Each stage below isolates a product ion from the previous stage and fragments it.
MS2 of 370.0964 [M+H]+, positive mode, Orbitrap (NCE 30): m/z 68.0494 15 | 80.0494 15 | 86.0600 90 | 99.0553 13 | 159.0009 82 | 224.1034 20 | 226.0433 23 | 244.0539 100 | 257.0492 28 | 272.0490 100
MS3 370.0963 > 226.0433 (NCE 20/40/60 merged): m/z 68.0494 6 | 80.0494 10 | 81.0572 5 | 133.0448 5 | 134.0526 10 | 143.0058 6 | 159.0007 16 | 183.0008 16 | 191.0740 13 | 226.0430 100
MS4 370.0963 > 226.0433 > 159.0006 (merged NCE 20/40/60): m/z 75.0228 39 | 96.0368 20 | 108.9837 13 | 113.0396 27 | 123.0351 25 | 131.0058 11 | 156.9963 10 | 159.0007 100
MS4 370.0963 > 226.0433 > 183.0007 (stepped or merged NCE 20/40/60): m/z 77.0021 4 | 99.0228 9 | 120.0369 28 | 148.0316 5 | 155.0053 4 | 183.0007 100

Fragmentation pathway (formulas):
C16H18ClFN3O4+ -(C5H8N2O3)-> C11H10ClFNO+ -(C4H5N)-> C7H5ClFO+
C16H18ClFN3O4+ -(C5H8N2O3)-> C11H10ClFNO+ -(C2H5N)-> C9H5ClFO+
1. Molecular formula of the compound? C16H17ClFN3O4
2. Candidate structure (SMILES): CCc1nnc(C2CC(O)CN2C(=O)COc2ccc(F)c(Cl)c2)o1
